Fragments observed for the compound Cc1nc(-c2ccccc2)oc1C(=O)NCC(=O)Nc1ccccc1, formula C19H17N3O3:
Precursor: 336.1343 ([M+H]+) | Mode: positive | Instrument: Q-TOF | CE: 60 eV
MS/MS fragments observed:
77.0390[241]
89.0386[29]
91.0547[85]
103.0548[141]
104.0499[999]
105.0341[622]
130.0660[263]
158.0607[86]
159.0667[47]
160.0765[39]
186.0549[70]
215.0821[20]
CCS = 190.7
